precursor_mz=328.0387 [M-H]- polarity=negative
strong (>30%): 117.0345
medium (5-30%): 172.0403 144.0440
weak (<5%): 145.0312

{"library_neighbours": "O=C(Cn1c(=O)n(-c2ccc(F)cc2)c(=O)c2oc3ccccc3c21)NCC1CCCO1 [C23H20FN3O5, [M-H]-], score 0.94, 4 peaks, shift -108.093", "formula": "C17H12ClNO4", "smiles": "O=C(NCc1c(C(=O)O)oc2ccccc12)c1ccccc1Cl", "instrument": "Bruker timsTOF Pro 2", "collision_energy": "40 eV", "ccs": "244.9"}
